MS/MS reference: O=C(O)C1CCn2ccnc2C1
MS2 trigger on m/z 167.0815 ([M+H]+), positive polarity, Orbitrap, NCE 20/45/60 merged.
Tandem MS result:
m/z:81.0444, h:96, annotation:C4H5N2+
m/z:82.0523, h:61, annotation:C4H6N2+
m/z:95.0601, h:31, annotation:C5H7N2+
m/z:106.0523, h:75, annotation:C6H6N2+
m/z:119.0602, h:59, annotation:C7H7N2+
m/z:121.0759, h:355, annotation:C7H9N2+
m/z:167.0816, h:999, annotation:C8H11N2O2+
